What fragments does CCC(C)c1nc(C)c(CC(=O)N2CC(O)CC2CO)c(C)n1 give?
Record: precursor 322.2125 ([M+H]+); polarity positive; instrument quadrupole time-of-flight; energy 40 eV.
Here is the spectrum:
(94.066,3%) [C6H8N+]
(100.076,5%) [C5H10NO+]
(118.087,6%) [C5H12NO2+]
(121.077,3%) [C7H9N2+]
(148.100,3%) [C9H12N2+]
(149.108,19%) [C9H13N2+]
(150.116,16%) [C9H14N2+]
(163.124,7%) [C10H15N2+]
(176.095,4%) [C10H12N2O+]
(177.140,100%) [C11H17N2+]
(179.154,5%) [C11H19N2+]
(205.135,70%) [C12H17N2O+]
(223.145,15%)
(292.166,3%) [C15H22N3O3+]
(304.203,10%) [C17H26N3O2+]
(322.214,66%) [C17H28N3O3+]
Collision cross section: 183.1
